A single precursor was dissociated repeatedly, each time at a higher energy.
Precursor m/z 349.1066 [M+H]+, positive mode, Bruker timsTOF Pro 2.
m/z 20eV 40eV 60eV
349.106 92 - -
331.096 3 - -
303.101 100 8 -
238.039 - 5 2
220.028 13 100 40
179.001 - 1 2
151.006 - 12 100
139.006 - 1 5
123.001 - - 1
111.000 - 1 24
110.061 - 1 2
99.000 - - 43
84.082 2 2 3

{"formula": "C16H17ClN4O3", "smiles": "Cc1nc(C(=O)N2CCCCC2C(=O)O)nn1-c1ccc(Cl)cc1"}
